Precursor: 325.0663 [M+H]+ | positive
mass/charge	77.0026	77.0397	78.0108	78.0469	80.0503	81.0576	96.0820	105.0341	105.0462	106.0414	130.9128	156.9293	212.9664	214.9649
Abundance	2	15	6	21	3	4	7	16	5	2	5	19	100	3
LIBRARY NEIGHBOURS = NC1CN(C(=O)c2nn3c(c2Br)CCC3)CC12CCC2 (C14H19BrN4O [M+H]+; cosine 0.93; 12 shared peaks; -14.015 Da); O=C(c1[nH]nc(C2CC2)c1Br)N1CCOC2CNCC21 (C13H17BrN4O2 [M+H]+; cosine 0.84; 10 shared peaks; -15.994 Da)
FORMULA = C13H17BrN4O
GROUPS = amide; primary amine; pyrazole; aryl bromide
SMILES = NC1CC12CC(NC(=O)c1nn3c(c1Br)CCC3)C2
NAME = N-{1-aminospiro[2.3]hexan-5-yl}-3-bromo-4H,5H,6H-pyrrolo[1,2-b]pyrazole-2-carboxamide
INSTRUMENT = Bruker timsTOF Pro 2
COLLISION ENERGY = 60 eV
CCS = 168.2
